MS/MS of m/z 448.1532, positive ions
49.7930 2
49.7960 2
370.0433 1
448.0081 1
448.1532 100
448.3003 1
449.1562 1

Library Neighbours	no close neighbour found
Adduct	[M+H]+
Neutral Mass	447.1462
Candidate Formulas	C24H22ClN5O2 (-0.6 ppm), C18H22F4N5O2P (+2.7 ppm), C12H25F4N3O10 (-3.8 ppm); 111 CHNOPSFCl formulas within 5 ppm
Formula	C24H22ClN5O2
Instrument	Orbitrap ID-X
Collision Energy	NCE 20
